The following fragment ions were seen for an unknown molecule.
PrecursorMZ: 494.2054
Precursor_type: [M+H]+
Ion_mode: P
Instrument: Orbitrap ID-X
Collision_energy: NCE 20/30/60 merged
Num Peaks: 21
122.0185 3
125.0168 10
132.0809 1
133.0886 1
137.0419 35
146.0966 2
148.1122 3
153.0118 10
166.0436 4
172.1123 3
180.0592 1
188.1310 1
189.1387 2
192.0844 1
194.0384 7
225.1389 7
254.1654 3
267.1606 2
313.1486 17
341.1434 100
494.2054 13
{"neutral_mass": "493.1970", "precursor_ion": "C26H32N5OS2+", "formula": "C26H31N5OS2", "rdbe": "14", "groups": "amide; aniline nitrogen; thioether; benzene ring; piperazine; pyrimidine", "smiles": "c1cc(CNC(=O)CSc2nccc(N3CCN(c4cc(C)ccc4C)CC3)n2)ccc1SC"}
